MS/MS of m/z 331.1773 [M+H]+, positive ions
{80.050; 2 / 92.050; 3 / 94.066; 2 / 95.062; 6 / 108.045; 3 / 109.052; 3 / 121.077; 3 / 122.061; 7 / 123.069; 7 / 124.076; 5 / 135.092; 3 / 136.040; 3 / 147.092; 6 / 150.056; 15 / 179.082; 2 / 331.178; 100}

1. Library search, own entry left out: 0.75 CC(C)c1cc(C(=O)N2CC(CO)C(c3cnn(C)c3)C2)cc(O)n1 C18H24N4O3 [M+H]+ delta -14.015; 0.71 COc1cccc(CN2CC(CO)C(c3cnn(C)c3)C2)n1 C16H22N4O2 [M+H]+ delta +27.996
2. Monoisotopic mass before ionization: 330.1692
3. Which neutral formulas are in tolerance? C17H22N4O3 (+2.5 ppm), C17H30O2S2 (+3.9 ppm), C12H23ClN8O (+5.1 ppm), C13H28ClFN2O4 (-6.5 ppm), C14H28F2O4S (+7.2 ppm); 39 CHNOPSFCl formulas within 10 ppm
4. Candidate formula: C17H22N4O3
5. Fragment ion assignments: 150.056 C8H8NO2+, 147.092 C9H11N2+, 122.061 C7H8NO+
6. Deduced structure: COc1cc(C(=O)N2CC(CO)C(c3cnn(C)c3)C2)cc(C)n1
7. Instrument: Bruker timsTOF Pro 2
8. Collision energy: 20/40/60 eV combined
9. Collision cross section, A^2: 183.4
